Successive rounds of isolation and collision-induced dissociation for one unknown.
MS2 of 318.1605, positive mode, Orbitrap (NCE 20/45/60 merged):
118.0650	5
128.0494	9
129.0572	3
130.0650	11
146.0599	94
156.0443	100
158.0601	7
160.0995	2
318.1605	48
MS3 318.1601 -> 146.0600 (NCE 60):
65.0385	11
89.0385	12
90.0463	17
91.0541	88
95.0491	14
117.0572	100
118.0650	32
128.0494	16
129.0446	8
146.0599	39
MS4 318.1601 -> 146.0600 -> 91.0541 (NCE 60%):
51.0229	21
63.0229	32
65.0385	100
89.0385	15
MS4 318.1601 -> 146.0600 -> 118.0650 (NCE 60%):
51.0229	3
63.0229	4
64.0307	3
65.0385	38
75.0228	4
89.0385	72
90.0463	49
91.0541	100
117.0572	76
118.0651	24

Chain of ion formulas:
C20H20N3O+ -(C11H12N2)-> C9H8NO+ -(C2HNO)-> C7H7+
C20H20N3O+ -(C11H12N2)-> C9H8NO+ -(CO)-> C8H8N+
Q: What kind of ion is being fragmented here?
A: [M+H]+
Q: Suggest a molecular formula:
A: C20H19N3O
Q: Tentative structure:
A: O=C(c1cncc2ccccc12)N1CCN(c2ccccc2)CC1
